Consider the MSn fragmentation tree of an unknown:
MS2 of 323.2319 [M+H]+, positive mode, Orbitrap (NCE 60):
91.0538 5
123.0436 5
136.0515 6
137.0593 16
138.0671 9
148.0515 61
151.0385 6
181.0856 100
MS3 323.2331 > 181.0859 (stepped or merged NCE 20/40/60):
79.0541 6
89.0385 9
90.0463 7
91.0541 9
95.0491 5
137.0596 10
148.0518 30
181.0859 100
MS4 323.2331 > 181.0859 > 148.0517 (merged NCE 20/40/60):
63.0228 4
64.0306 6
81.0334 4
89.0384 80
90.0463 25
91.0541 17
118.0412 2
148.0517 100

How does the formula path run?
C18H31N2O3+ -(C8H18N2)-> C10H13O3+ -(CH5O)-> C9H8O2+
Question: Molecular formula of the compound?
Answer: C18H30N2O3
Question: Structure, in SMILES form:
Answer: CCC(C)N1CCN(Cc2cc(OC)c(OC)c(OC)c2)CC1
